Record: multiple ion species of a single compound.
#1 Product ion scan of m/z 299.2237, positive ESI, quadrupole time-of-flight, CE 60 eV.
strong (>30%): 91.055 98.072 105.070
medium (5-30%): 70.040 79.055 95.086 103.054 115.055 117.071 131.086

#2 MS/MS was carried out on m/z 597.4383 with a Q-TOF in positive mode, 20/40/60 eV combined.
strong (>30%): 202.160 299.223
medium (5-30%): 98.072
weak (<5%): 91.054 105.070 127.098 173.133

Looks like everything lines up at 298.2164 from 299.2237 as [M+H]+, 298.2155 from 597.4383 as [2M+H]+ neutral.
formula: C18H26N4
fragments: from the [M+H]+ precursor, 117.071 C9H9+; 105.070 C8H9+; 98.072 C4H8N3+; 91.055 C7H7+; 70.040 C2H4N3+
smiles: CCn1cnnc1CNC1CCC(C)(c2ccccc2)CC1
